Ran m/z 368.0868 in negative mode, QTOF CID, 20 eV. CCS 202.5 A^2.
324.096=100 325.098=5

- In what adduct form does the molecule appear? [M-H]-
- Which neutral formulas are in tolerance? C16H14F3N3O4 (+1.2 ppm), C14H16F5N3OS (+1.8 ppm), C17H10F3N7 (-2.4 ppm), C14H19F3NO5P (-3.3 ppm), C15H12FN9S (+5.5 ppm); 127 CHNOPSFCl formulas within 10 ppm
- What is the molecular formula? C16H14F3N3O4
- Enter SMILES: c1(-n2ncc(C(=O)O)c2C(F)(F)F)ccc(C(=O)N2CCOCC2)cc1
- Name: 1-[4-(morpholine-4-carbonyl)phenyl]-5-(trifluoromethyl)-1H-pyrazole-4-carboxylic acid
